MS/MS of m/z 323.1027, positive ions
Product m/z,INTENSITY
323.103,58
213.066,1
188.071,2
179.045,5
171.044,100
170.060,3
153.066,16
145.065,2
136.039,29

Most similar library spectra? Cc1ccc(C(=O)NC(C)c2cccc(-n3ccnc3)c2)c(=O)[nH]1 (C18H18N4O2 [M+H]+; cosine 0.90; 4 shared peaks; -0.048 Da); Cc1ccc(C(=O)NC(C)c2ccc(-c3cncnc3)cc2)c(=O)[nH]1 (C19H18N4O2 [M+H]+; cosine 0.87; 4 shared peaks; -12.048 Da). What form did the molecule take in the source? [M+H]+. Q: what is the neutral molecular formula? C18H14N2O4. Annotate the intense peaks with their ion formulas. 171.044 C11H7O2+, 153.066 C7H9N2O2+, 136.039 C7H6NO2+. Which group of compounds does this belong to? Naphthalenecarboxylic acids and derivatives. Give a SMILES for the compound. O=C(NN=Cc1ccc(O)c(O)c1)c1cc2ccccc2cc1O. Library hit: Dynasore. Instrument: Orbitrap ID-X. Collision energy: NCE 20.
